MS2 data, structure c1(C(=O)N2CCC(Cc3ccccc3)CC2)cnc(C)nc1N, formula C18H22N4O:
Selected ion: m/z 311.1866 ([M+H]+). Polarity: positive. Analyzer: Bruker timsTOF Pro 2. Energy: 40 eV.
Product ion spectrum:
data:
  - {mass_to_charge: 68.0137, int: 9}
  - {mass_to_charge: 95.0244, int: 46}
  - {mass_to_charge: 97.0400, int: 25}
  - {mass_to_charge: 136.0508, int: 33}
  - {mass_to_charge: 138.0664, int: 100}
  - {mass_to_charge: 174.1283, int: 20}
  - {mass_to_charge: 176.1438, int: 54}
  - {mass_to_charge: 311.1873, int: 17}
